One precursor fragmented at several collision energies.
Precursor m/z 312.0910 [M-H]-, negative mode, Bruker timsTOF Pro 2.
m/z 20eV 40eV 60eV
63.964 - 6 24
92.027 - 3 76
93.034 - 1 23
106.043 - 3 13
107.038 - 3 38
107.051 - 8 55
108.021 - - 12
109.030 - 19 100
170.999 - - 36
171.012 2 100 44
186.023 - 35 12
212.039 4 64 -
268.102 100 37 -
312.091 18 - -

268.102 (C13H18NO3S-) dominates at low energy and 109.030 (C6H5O2-) at high energy.
For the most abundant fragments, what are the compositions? 268.102 C13H18NO3S-, 212.039 C9H10NO3S-, 186.023 C7H8NO3S-, 171.012 C7H7O3S-, 170.999 C6H5NO3S-, 109.030 C6H5O2-, 108.021 C6H4O2-, 107.051 C7H7O-
Q: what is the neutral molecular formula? C14H19NO5S
Structural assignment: COc1cccc(S(=O)(=O)N2CC(C(=O)O)CCC2C)c1
Proper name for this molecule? 1-(3-methoxybenzenesulfonyl)-6-methylpiperidine-3-carboxylic acid
